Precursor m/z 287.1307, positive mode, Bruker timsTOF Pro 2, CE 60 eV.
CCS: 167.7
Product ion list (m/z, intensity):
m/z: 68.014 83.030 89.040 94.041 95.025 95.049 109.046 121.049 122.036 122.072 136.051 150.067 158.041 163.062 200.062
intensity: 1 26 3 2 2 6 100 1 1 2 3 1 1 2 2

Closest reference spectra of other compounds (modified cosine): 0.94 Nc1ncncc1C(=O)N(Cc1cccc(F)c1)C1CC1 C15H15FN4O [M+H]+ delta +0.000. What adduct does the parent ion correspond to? [M+H]+. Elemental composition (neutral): C15H15FN4O. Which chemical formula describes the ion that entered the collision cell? C15H16FN4O+. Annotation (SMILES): N(Cc1ccc(F)cc1)(C(=O)c1cncnc1N)C1CC1.
